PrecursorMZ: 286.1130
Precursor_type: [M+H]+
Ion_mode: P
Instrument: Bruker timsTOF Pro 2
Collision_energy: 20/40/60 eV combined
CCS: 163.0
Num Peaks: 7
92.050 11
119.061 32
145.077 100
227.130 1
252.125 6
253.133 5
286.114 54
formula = C14H15N5S
smiles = Cc1cc(N)nc(SCc2cn3cccc(C)c3n2)n1
